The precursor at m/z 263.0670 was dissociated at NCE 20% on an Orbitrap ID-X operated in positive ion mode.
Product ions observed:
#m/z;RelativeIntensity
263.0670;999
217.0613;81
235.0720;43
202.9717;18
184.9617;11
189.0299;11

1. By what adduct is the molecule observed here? [M+H]+
2. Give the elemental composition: C12H10N2O5
3. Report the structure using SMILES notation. O=C(O)c1nn(CC)c2cc3c(cc2c1=O)OCO3
4. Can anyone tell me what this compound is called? cinoxacin
